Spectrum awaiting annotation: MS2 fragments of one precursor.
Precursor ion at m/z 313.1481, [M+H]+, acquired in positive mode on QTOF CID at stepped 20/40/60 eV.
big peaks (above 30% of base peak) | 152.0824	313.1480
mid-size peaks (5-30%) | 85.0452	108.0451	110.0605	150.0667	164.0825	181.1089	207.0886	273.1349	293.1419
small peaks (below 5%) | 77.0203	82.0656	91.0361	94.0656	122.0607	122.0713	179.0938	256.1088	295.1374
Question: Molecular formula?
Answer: C14H18F2N4O2
Question: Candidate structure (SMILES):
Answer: Nc1nc(O)cc(C2CCN(C(=O)CC3CC(F)(F)C3)C2)n1
